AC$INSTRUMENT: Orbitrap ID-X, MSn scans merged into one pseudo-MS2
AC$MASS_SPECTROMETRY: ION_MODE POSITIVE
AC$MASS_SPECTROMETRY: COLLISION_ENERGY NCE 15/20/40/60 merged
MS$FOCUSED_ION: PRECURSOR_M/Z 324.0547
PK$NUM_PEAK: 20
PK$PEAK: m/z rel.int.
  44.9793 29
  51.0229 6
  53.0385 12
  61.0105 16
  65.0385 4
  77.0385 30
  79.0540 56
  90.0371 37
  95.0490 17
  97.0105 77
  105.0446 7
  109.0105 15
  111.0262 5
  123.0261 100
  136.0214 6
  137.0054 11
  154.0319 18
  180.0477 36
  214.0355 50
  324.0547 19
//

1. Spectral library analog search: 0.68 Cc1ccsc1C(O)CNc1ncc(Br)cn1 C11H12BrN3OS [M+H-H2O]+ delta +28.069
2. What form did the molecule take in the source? [M+H]+
3. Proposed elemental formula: C15H17NOS3
4. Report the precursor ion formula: C15H18NOS3+
5. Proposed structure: O=C(Cc1cccs1)N1CCSC(c2cccs2)CC1
